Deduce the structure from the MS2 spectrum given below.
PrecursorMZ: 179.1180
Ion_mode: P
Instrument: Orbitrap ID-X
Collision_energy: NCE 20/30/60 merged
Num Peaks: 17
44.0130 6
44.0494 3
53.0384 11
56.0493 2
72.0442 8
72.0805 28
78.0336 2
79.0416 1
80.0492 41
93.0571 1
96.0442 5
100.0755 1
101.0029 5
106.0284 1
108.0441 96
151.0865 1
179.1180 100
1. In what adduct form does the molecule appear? [M+H]+
2. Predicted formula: C10H14N2O
3. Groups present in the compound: amide, pyridine
4. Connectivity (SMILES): CCN(CC)C(=O)c1cccnc1
5. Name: Nikethamide
